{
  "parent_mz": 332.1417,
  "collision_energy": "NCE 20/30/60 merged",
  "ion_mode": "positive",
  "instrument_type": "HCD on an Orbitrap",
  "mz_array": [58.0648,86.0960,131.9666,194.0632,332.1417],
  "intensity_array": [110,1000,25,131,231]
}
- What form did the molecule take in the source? [M+H]+
- Provide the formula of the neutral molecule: C17H21N3O2S
- Which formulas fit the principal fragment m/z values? 86.0960 C5H12N+; 58.0648 C3H8N+
- How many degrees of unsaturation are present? 9
- Functional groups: amide, tertiary amine, furan, thiophene
- Can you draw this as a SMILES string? CCN(CC)CC(=O)N1N=C(c2cccs2)CC1c1ccco1
